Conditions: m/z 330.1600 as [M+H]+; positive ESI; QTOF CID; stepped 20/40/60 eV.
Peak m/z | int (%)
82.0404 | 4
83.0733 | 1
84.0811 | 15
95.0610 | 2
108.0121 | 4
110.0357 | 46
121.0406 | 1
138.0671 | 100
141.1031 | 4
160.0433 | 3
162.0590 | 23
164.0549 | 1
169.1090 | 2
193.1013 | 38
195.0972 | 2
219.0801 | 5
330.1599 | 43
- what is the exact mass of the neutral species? 329.1522
- Candidate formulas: C13H23N5O3S (+1.7 ppm), C8H18F3N9O2 (-2.5 ppm), C18H20FN3O2 (-3.7 ppm), C12H27NO7S (+5.8 ppm), C8H21F2N9OS (-9.3 ppm); 42 CHNOPSFCl formulas within 10 ppm
- Neutral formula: C13H23N5O3S
- Precursor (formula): C13H24N5O3S+
- Are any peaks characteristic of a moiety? 84.0811 = tetrahydropyridinium (piperidine type)
- What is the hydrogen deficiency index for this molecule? 5
- Substructures: sulfonamide, urea, piperidine, pyrazole
- 2D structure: CCn1cc(NC(=O)N(C)C2CCN(S(C)(=O)=O)CC2)cn1
